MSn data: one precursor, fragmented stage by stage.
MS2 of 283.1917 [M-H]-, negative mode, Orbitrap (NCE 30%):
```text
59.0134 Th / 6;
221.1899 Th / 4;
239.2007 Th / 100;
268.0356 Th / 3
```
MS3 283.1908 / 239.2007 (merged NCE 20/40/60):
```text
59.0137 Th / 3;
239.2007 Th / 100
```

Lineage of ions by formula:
C16H27O4-, minus CO2 gives C15H27O2-
{"formula": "C16H28O4", "class": "Organoheterocyclic compounds / Oxepanes", "smiles": "CCCCCCC1OC23OC1CCC2CCC(O)C3O"}
